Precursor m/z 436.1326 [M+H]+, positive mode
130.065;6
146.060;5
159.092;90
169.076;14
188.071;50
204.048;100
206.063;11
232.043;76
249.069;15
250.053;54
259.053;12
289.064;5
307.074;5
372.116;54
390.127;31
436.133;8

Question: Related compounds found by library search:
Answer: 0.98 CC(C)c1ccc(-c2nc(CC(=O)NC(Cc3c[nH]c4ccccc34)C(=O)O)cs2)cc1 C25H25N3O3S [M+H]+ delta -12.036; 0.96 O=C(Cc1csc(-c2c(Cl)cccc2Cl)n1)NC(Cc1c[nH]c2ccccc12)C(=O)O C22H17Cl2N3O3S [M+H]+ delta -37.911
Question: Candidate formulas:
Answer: C23H21N3O4S (+0.1 ppm), C18H24F2NO7P (-1.2 ppm), C20H25ClF3NO2S (+1.5 ppm), C24H22FN3S2 (+3.2 ppm); 110 CHNOPSFCl formulas within 5 ppm
Question: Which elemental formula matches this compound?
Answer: C23H21N3O4S
Question: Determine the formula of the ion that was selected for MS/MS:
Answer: C23H22N3O4S+
Question: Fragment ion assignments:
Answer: 232.043 C12H10NO2S+, 204.048 C11H10NOS+, 159.092 C10H11N2+
Question: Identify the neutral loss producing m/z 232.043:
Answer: C11H12N2O2
Question: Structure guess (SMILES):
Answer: COc1cccc(-c2nc(CC(=O)NC(Cc3c[nH]c4ccccc34)C(=O)O)cs2)c1
Question: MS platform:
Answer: Orbitrap ID-X
Question: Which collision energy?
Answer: 30% (normalized)
